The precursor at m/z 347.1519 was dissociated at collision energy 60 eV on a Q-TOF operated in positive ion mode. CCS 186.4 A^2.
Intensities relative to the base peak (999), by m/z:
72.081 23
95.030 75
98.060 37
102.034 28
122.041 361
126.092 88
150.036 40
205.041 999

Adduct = [M+H]+
Neutral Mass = 346.1441
Precursor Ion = C17H20FN4O3+
Fragments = 205.041 C10H6FN2O2+; 126.092 C7H12NO+; 95.030 C6H4F+
Formula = C17H19FN4O3
Rdbe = 10
Smiles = O=C(NCCC(=O)N1CCCC1)c1nn(-c2ccccc2F)cc1O
